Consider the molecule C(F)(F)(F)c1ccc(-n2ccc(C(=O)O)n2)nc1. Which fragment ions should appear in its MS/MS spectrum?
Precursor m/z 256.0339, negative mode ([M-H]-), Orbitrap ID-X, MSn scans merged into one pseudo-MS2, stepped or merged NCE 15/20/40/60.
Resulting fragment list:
strong (>30%): 212.043 [C9H5F3N3-], 161.033
medium (5-30%): 185.033, 94.010, 114.016, 165.027, 65.014 [C3HN2-], 138.016, 118.010, 98.003
weak (<5%): 50.003 [C3N-], 74.003 [C5N-], 172.031 [C9H3FN3-], 133.021, 192.038 [C9H4F2N3-]
